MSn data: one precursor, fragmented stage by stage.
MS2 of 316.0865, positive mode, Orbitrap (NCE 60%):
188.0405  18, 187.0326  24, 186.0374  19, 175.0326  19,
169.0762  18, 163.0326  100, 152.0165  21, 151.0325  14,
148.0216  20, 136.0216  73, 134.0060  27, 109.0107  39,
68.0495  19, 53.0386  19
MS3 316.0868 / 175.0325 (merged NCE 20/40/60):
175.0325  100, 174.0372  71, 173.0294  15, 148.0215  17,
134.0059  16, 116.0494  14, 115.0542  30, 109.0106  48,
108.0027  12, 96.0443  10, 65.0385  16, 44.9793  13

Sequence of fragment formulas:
C14H14N5O2S+, minus C5H7N3O2 gives C9H7N2S+
adduct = [M+H]+
formula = C14H13N5O2S
smiles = O=C(O)c1cn(C2CCN(c3nc4ccccc4s3)C2)nn1
